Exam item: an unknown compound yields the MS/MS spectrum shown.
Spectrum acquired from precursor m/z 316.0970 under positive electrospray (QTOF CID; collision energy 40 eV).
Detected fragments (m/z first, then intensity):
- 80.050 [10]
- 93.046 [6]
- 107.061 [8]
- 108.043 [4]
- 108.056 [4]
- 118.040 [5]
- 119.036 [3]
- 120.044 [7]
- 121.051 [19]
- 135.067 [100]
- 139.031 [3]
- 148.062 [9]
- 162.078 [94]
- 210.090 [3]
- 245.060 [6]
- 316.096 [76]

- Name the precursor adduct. [M+H]+
- Neutral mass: 315.0887
- Elemental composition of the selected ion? C15H15ClN5O+
- Label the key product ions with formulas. 162.078 C7H8N5+; 148.062 C6H6N5+; 139.031 C8H8Cl+; 121.051 C5H5N4+; 119.036 C5H3N4+
- Peak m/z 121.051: C5H5N4+
- Loss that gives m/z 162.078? C8H7ClO
- Write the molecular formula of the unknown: C15H14ClN5O
- RDBE: 11
- Substructure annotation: benzene ring; morpholine; pyrazole; pyrimidine; aryl chloride
- Assigned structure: c12cn[nH]c1ncnc2N1CCOC(c2ccc(Cl)cc2)C1
